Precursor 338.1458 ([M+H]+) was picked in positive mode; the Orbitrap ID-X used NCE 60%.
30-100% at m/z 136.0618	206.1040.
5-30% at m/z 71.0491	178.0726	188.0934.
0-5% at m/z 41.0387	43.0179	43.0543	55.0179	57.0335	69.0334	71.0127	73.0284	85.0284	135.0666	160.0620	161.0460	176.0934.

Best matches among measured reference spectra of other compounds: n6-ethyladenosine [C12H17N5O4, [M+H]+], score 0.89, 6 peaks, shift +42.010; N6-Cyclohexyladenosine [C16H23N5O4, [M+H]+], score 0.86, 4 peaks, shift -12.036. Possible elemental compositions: C14H19N5O5 (-0.3 ppm), C10H15F4N9 (-0.4 ppm), C10H23F3N3O4P (+2.1 ppm), C15H26ClFNO2P (+3.4 ppm); 25 CHNOPSFCl formulas within 5 ppm. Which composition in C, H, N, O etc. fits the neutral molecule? C14H19N5O5. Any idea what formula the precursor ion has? C14H20N5O5+. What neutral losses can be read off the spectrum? C5H8O4 (an anhydropentose) to 206.1040. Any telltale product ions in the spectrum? 136.0618 = protonated adenine. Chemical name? Tecadenoson. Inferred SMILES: OCC1OC(n2cnc3c(NC4CCOC4)ncnc32)C(O)C1O.
